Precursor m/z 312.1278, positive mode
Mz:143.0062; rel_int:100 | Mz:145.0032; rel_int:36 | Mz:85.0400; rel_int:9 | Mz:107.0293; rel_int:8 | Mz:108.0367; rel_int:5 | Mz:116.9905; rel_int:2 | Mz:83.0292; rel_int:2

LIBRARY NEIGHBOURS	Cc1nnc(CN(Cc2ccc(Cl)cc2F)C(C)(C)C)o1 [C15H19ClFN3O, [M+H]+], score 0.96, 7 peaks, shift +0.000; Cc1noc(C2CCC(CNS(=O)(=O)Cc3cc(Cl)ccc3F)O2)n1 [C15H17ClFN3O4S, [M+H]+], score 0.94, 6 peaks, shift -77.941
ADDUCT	[M+H]+
FORMULA	C15H19ClFN3O
GROUPS	tertiary amine; benzene ring; aryl fluoride; aryl chloride
SMILES	Cc1nnc(CN(Cc2cc(F)ccc2Cl)C(C)(C)C)o1
NAME	tert-butyl[(2-chloro-5-fluorophenyl)methyl][(5-methyl-1,3,4-oxadiazol-2-yl)methyl]amine
INSTRUMENT	Bruker timsTOF Pro 2
COLLISION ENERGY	60 eV
CCS	164.0
